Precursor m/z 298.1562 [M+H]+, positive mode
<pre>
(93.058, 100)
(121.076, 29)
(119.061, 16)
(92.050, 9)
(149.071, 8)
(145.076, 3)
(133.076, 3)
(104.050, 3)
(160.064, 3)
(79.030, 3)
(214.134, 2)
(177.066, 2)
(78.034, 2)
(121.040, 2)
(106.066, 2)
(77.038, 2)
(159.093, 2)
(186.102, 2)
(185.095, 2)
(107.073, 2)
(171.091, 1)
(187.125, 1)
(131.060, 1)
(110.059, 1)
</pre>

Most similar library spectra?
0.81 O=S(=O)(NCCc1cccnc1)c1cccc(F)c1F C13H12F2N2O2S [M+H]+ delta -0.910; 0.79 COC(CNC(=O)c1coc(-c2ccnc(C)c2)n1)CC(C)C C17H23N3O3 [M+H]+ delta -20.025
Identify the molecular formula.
C17H19N3O2
Structure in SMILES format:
C1CCC12CCCN2C(=O)c1coc(-c2ccnc(C)c2)n1
MS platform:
Bruker timsTOF Pro 2
Energy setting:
60 eV
